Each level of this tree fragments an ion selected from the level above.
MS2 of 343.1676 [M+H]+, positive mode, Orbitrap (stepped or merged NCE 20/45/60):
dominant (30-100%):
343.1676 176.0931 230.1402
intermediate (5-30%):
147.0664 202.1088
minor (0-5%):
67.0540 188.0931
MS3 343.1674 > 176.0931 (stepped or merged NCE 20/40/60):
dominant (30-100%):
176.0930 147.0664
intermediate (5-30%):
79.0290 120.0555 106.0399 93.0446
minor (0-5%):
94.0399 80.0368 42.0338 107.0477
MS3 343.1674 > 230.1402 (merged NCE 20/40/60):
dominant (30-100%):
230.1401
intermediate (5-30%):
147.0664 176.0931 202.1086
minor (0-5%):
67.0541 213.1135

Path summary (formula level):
C17H20FN6O+ -(C9H10FNO)-> C8H10N5+
C17H20FN6O+ -(C5H4FNO)-> C12H16N5+
{"formula": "C17H19FN6O", "smiles": "Cc1nc(N2CCC(COc3ccc(F)cn3)C2)c2cnn(C)c2n1"}
